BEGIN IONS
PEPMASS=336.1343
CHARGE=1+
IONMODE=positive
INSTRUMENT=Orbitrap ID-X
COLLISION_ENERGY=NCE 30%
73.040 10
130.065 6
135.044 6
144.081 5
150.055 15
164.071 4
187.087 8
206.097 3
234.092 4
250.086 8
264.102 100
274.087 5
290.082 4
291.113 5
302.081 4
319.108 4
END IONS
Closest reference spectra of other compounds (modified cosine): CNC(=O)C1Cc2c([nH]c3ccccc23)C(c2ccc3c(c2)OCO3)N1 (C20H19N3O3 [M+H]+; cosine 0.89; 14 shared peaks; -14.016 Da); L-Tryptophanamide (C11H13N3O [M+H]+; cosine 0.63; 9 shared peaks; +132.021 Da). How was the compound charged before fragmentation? [M+H]+. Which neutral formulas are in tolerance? C19H17N3O3 (+0.1 ppm), C14H18ClN7O (+2.6 ppm), C13H23Cl2N5O (-2.8 ppm); 28 CHNOPSFCl formulas within 5 ppm. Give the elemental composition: C19H17N3O3. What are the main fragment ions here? 264.102 C17H14NO2+, 150.055 C8H8NO2+, 73.040 C2H5N2O+. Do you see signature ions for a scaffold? 130.065 = indolylmethyl (quinolinium). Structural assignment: NC(=O)C1Cc2c([nH]c3ccccc23)C(c2ccc3c(c2)OCO3)N1.
